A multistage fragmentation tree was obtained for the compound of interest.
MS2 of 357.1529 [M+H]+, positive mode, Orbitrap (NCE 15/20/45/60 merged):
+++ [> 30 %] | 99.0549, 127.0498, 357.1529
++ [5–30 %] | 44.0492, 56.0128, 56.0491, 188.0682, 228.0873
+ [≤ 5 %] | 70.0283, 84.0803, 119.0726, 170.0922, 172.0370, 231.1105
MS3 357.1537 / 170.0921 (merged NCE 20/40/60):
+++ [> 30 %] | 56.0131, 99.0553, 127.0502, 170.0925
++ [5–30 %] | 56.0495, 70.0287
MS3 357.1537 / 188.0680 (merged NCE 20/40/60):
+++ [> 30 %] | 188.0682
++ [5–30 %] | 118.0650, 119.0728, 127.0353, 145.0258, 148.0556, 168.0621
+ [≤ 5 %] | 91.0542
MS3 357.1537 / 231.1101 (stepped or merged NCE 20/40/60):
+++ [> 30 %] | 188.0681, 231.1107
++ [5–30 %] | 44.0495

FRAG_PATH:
C16H20F3N4O2+, minus C9H8F3N gives C7H12N3O2+
C16H20F3N4O2+, minus C7H11N3O2 gives C9H9F3N+
C16H20F3N4O2+, minus C5H6N2O2 gives C11H14F3N2+
FORMULA: C16H19F3N4O2
SMILES: N1CC(=O)N(CCN2CCN(c3cccc(C(F)(F)F)c3)CC2)C1=O
